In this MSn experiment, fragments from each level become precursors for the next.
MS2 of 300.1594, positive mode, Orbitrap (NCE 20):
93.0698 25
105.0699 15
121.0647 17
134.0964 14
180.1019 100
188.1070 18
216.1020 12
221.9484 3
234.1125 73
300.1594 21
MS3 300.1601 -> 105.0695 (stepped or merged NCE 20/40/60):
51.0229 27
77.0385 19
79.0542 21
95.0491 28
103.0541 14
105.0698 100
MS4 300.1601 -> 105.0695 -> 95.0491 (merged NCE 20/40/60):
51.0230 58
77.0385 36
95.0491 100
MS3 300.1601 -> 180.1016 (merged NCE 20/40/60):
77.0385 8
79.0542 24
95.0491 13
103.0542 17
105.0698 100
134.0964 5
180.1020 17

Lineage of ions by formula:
C18H22NO3+ -(C10H13NO3)-> C8H9+
C18H22NO3+ -(C8H8O)-> C10H14NO2+
Question: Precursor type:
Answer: [M+H]+
Question: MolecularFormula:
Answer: C18H21NO3
Question: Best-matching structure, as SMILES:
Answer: O=C(O)CN(CCc1ccccc1)C(=O)C1CC2C=CC1C2
